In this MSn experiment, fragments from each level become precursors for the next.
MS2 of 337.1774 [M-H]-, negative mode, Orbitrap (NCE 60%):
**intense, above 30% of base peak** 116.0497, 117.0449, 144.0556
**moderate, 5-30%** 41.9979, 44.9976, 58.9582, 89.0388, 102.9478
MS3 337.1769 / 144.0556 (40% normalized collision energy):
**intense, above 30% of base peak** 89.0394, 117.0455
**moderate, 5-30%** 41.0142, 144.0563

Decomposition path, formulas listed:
C18H21N6O-, minus C10H15N3O gives C8H6N3-
FORMULA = C18H22N6O
SMILES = Cc1c(C(=O)NCCn2cc(-c3ccccc3)nn2)cnn1C(C)C
